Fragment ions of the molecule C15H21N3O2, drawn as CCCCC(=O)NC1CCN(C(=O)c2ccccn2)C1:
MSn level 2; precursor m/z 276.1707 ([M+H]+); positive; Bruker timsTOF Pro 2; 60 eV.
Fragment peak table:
78.035 100 C5H4N+
92.051 2 C6H6N+
106.029 6 C6H4NO+
119.062 2 C7H7N2+
146.072 5 C8H8N3+
CCS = 165.2
